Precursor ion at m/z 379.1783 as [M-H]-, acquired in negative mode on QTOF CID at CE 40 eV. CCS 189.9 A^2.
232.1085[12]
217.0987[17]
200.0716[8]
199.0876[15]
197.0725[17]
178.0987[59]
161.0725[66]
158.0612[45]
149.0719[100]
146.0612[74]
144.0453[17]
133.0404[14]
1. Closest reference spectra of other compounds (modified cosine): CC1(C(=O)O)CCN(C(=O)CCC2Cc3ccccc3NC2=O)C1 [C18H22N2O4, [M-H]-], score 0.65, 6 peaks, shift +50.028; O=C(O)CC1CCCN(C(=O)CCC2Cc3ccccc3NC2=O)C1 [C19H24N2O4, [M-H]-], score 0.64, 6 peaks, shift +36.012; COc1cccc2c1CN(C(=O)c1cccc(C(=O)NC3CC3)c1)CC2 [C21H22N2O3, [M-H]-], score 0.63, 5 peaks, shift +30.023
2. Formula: C21H24N4O3
3. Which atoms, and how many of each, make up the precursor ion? C21H23N4O3-
4. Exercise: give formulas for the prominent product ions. 178.0987 C9H12N3O-; 161.0725 C9H9N2O-; 158.0612 C10H8NO-; 149.0719 C8H9N2O-; 146.0612 C9H8NO-
5. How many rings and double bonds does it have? 12
6. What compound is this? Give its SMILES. O=C(CCC1Cc2ccccc2NC1=O)NCCC(=O)NCc1ccncc1
